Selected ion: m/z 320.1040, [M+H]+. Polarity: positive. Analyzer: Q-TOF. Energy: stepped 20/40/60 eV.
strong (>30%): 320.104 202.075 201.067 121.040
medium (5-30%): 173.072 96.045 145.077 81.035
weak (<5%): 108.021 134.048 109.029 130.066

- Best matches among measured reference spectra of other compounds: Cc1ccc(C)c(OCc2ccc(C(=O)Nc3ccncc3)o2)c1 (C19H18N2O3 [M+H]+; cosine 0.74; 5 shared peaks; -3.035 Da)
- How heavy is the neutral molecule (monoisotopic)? 319.0957
- Possible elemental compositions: C18H13N3O3 (+3.2 ppm), C16H10FN7 (-4.5 ppm), C10H18ClN7OS (-4.6 ppm); 62 CHNOPSFCl formulas within 10 ppm
- What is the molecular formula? C18H13N3O3
- Structural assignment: N#Cc1cccc(OCc2ccoc2C(=O)Nc2ccncc2)c1
